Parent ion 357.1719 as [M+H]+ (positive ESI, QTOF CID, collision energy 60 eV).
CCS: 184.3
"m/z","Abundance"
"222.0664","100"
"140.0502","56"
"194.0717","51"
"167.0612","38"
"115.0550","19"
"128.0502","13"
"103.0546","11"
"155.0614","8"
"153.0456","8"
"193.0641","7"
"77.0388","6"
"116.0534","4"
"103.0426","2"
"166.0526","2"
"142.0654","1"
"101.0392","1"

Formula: C22H20N4O
Structure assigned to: N-methyl-7-phenyl-N-(2-phenylethyl)pyrazolo[1,5-a]pyrimidine-3-carboxamide
Putative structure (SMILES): CN(CCc1ccccc1)C(=O)c1cnn2c(-c3ccccc3)ccnc12
